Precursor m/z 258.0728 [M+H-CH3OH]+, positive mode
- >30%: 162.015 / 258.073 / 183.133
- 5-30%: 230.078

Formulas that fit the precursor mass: C11H19N3O2S2 (-0.5 ppm), C10H21ClFNO3S (+0.9 ppm), C12H20NO3PS (+5.5 ppm); 39 CHNOPSFCl formulas within 10 ppm. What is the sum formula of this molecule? C11H19N3O2S2. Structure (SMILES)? COC(=O)C(Sc1nnc(N(C)C)s1)C(C)(C)C. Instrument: Bruker timsTOF Pro 2. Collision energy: 20 eV. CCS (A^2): 152.0.
